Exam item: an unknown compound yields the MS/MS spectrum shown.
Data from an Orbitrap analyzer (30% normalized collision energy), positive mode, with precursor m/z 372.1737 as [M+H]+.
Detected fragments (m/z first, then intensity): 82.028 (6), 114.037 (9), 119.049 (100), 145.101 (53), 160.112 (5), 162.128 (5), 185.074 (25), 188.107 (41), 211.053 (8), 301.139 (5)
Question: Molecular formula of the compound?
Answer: C20H25N3O2S
Question: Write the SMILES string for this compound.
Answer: CCNC(=O)c1cc(NC(=O)N2CCCC2c2cccc(C)c2)c(C)s1
